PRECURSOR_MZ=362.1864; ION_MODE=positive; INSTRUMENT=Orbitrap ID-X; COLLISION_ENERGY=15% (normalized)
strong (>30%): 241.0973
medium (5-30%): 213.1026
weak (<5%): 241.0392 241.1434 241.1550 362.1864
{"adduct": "[M+H]+", "neutral_mass": "361.1790", "formula": "C22H23N3O2", "fragments": "241.0973 C14H13N2O2+, 213.1026 C13H13N2O+", "smiles": "CCN(C(=O)Cn1nc(-c2ccc(C)c(C)c2)ccc1=O)c1ccccc1"}
